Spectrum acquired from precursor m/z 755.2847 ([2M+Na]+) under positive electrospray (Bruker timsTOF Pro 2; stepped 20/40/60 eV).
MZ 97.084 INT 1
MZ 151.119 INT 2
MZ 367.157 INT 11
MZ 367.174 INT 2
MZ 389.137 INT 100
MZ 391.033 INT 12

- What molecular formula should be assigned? C15H22N6O3S
- Annotated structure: CCn1cncc1S(=O)(=O)NC1CCCN(c2ccnn2CC)C1=O
